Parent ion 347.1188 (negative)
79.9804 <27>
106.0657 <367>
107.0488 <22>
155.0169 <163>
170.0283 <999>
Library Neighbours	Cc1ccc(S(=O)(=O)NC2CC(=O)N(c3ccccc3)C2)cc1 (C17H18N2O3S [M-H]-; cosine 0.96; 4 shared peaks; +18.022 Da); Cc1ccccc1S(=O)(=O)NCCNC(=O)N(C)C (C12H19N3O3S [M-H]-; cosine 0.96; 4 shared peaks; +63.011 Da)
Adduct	[M-H]-
Neutral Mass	348.1256
Formula	C16H20N4O3S
Precursor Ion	C16H19N4O3S-
Smiles	Cc1cccc(S(=O)(=O)NC2CC(=O)N(C)C2c2ccnn2C)c1
Instrument	Bruker timsTOF Pro 2
Collision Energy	40 eV
Ccs	192.5
